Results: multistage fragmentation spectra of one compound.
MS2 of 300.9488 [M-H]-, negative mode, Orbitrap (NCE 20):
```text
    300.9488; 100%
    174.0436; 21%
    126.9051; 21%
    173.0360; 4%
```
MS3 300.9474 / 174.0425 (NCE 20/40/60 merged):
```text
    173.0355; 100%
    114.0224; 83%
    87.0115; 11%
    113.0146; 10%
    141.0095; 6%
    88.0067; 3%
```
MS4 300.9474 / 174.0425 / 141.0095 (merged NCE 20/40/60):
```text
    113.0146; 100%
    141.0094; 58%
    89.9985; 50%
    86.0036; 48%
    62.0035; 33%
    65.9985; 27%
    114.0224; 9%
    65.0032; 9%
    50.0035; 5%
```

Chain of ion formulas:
C9H6IN2O2-, minus I gives C9H6N2O2-, minus CH5O gives C8HN2O-
Neutral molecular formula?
C9H7IN2O2
Enter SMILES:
COC(=O)c1ccc2n[nH]c(I)c2c1
Any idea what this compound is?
methyl 3-iodo-1H-indazole-5-carboxylate
